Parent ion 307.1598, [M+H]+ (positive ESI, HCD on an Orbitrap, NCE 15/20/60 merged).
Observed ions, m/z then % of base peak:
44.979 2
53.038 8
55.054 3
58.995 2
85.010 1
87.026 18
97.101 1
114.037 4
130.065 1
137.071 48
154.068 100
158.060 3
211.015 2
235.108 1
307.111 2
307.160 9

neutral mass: 306.1514
formula: C15H22N4OS
groups: amide, pyrazole, thiazole
smiles: Cc1nc(C(C)(C)NC(=O)c2c(C)nn(C)c2C)sc1C
